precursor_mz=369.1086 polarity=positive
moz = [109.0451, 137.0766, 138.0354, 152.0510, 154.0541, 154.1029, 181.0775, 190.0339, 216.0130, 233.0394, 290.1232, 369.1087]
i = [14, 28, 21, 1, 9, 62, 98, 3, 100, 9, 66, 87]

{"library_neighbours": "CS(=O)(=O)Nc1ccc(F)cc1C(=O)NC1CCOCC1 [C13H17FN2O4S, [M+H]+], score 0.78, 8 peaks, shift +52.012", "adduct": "[M+H]+", "formula": "C17H18F2N2O3S", "precursor_ion": "C17H19F2N2O3S+", "fragments": "290.1232 C16H16F2N2O+, 216.0130 C8H7FNO3S+, 181.0775 C9H10FN2O+, 154.1029 C9H13FN+, 138.0354 C7H5FNO+, 137.0766 C9H10F+, 109.0451 C7H6F+", "smiles": "O=C(NC(C)Cc1ccccc1F)c1cc(F)ccc1NS(C)(=O)=O", "instrument": "Bruker timsTOF Pro 2", "collision_energy": "20 eV", "ccs": "175.8"}
